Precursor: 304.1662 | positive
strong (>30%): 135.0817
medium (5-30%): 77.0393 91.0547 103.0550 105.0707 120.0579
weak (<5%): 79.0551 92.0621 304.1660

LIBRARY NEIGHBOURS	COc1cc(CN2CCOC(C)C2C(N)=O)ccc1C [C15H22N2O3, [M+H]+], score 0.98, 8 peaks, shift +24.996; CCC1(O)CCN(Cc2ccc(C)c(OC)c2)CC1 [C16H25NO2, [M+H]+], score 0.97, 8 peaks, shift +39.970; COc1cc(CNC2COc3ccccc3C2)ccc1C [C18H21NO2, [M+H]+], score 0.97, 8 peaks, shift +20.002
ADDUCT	[M+H]+
NEUTRAL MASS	303.1583
FORMULA	C16H21N3O3
FRAGMENTS	135.0817 C9H11O+; 120.0579 C6H6N3+; 105.0707 C8H9+; 91.0547 C7H7+; 77.0393 C6H5+
SMILES	COc1cc(CN2CCOC(c3nnc(C)o3)C2)ccc1C
NAME	4-[(3-methoxy-4-methylphenyl)methyl]-2-(5-methyl-1,3,4-oxadiazol-2-yl)morpholine
INSTRUMENT	Bruker timsTOF Pro 2
COLLISION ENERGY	stepped 20/40/60 eV
